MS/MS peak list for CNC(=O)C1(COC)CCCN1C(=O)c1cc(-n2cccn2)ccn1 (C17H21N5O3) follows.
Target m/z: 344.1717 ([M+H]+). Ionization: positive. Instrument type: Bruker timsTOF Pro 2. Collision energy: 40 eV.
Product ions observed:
[114.0925,13] [C6H12NO+] / [120.0823,4] / [144.0565,100] [C8H6N3+] / [162.0671,10] / [172.0513,19] [C9H6N3O+] / [185.0836,5] [C10H9N4+] / [225.1146,6] [C13H13N4+] / [253.1090,19] [C14H13N4O+] / [270.1118,13] / [285.1348,29] [C15H17N4O2+] / [312.1472,4] [C16H18N5O2+]
Collision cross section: 260.3
